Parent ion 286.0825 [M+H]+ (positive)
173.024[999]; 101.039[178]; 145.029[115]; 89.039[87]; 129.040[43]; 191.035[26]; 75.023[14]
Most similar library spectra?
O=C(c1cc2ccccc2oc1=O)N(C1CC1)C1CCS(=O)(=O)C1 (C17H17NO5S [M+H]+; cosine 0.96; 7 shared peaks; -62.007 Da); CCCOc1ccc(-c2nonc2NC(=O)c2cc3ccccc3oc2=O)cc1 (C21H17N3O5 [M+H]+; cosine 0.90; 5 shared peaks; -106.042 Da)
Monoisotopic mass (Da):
285.0750
Formula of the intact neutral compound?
C14H11N3O4
Ring/double-bond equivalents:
11
Candidate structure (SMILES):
CCc1nonc1NC(=O)c1cc2ccccc2oc1=O
Instrument:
Bruker timsTOF Pro 2
Energy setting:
40 eV
Collision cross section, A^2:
157.7
